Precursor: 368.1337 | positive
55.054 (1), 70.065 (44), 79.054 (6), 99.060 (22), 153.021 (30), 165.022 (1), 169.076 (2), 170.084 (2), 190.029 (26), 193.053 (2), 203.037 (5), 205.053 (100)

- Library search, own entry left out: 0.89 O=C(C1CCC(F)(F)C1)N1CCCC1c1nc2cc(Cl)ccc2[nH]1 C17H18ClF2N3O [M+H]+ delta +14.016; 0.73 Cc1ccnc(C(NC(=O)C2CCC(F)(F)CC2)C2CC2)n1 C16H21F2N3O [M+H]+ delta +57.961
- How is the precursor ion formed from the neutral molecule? [M+H]+
- Neutral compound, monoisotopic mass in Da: 367.1263
- Identify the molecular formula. C18H20ClF2N3O
- Give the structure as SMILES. O=C(C1CCC(F)(F)CC1)N1CCCC1c1nc2ccc(Cl)cc2[nH]1
- Instrument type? Orbitrap ID-X
- Energy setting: NCE 60
